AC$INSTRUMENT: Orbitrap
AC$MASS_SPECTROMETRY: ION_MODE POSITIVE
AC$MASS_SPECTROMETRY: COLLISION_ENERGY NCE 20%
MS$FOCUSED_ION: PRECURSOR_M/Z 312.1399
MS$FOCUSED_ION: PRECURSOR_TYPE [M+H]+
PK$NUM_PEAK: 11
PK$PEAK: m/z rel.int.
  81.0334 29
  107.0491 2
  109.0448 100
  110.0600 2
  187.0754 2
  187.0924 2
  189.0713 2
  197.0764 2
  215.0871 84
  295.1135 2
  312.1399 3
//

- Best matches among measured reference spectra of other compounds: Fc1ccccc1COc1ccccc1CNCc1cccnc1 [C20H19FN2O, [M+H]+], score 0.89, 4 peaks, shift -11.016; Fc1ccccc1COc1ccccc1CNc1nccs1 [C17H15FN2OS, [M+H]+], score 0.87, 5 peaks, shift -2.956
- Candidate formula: C19H18FNO2
- Which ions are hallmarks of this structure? 109.0448 = fluorobenzyl
- Inferred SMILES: Fc1ccc(COc2ccccc2CNCc2ccco2)cc1
